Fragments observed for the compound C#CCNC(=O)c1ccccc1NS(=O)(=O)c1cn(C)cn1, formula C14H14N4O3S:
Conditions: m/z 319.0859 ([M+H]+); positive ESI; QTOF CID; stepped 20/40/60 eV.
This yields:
104.0497 9
119.0371 6
120.0448 10
131.0611 26
132.0450 17
159.0561 14
185.0587 8
199.0751 9
200.0826 45
264.0444 100
266.0415 7
CCS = 171.7
